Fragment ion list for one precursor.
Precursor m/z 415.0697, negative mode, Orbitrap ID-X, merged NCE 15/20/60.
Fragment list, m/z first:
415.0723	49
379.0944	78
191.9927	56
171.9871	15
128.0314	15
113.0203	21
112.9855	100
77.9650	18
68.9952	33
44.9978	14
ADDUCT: [M+Cl]-
FORMULA: C18H18F2N2O3S
GROUPS: amide; sulfonamide; benzene ring; piperidine; aryl fluoride
SMILES: O=C(Nc1ccccc1)C1CCN(S(=O)(=O)c2cccc(F)c2F)CC1
